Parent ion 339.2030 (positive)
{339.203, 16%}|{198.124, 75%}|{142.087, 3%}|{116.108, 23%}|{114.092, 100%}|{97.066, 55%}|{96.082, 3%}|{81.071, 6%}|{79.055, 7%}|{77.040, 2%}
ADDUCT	[M+H]+
FORMULA	C16H26N4O4
FRAGMENTS	198.124 C9H16N3O2+, 116.108 C6H14NO+, 114.092 C6H12NO+, 97.066 C6H9O+, 79.055 C6H7+
NAME	1-[(3-methyl-1,2,4-oxadiazol-5-yl)(oxan-4-yl)methyl]-3-[(oxan-2-yl)methyl]urea
SMILES	Cc1noc(C(NC(=O)NCC2CCCCO2)C2CCOCC2)n1
INSTRUMENT	Bruker timsTOF Pro 2
COLLISION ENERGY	stepped 20/40/60 eV
CCS	182.7
